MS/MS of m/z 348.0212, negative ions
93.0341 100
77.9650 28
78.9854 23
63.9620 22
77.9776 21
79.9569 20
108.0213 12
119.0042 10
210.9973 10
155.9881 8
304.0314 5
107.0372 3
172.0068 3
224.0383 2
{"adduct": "[M-H]-", "neutral_mass": "349.0290", "formula": "C12H15NO7S2", "smiles": "CC1(NS(=O)(=O)c2ccc(O)c(C(=O)O)c2)CCS(=O)(=O)C1", "instrument": "Orbitrap ID-X", "collision_energy": "NCE 45%"}
